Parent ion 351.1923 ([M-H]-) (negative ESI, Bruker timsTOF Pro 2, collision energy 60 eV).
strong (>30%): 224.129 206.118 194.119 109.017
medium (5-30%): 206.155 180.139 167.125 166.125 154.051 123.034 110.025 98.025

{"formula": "C18H28N2O5", "rdbe": "6", "groups": "carboxylic acid; amide; lactam; morpholine", "smiles": "O=C(O)CC1CN(C(=O)C2CC(=O)N(C3CCCCCC3)C2)CCO1"}
